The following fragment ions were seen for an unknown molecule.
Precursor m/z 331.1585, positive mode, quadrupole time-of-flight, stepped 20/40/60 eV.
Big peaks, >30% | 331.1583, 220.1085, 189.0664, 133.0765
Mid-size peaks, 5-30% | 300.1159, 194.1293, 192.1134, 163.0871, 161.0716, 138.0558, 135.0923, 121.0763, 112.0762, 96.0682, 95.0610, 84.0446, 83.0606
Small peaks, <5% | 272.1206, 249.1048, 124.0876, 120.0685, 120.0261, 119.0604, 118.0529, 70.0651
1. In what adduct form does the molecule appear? [M+H]+
2. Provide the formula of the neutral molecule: C14H20F2N4O3
3. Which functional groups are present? amide, lactam, alcohol, imidazole
4. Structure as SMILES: CN1C(=O)CCC(C(=O)NCC(F)(F)CO)C1c1nccn1C
